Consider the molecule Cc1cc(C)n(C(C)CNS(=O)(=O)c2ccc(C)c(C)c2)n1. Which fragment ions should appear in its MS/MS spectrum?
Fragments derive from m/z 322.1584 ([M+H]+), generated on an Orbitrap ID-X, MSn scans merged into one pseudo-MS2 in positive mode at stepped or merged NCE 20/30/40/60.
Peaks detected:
mz,intensity,formula
42.034,26,
51.023,51,
53.038,37,
56.049,50,C3H6N+
77.038,205,C6H5+
79.054,264,
95.049,231,
97.076,369,C5H9N2+
103.054,143,C8H7+
105.070,587,C8H9+
107.049,34,
108.057,35,
123.080,260,
133.076,376,C8H9N2+
151.110,33,C8H13N3+
169.032,520,C8H9O2S+
226.090,98,C11H16NO2S+
322.158,999,C16H24N3O2S+
